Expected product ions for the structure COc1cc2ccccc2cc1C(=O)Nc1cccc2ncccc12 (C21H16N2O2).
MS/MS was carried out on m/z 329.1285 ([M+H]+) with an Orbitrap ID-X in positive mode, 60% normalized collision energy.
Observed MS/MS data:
128.062:26[C10H8+] 129.069:137[C10H9+] 142.041:46[C10H6O+] 144.068:160[C9H8N2+] 145.064:109[C10H9O+] 146.060:101 155.060:167[C10H7N2+] 171.055:295[C10H7N2O+] 185.059:999[C12H9O2+] 313.097:26[C20H13N2O2+] 314.105:47[C20H14N2O2+]
